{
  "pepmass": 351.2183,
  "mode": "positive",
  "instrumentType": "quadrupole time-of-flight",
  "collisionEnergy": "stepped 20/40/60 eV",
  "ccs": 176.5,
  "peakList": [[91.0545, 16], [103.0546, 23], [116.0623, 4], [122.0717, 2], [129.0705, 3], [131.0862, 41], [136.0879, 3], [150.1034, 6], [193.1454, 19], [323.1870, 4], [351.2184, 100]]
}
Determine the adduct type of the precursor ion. [M+H]+. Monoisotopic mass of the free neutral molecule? 350.2107. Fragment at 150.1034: C8H12N3+. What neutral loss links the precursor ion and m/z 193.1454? C11H10O. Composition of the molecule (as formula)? C21H26N4O. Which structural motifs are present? amide, aniline nitrogen, benzene ring. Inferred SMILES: Cc1ccc(N2CCCN(C(=O)C3(c4ccccc4)CCC3)CC2)nn1. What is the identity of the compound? 1-(6-methylpyridazin-3-yl)-4-(1-phenylcyclobutanecarbonyl)-1,4-diazepane.
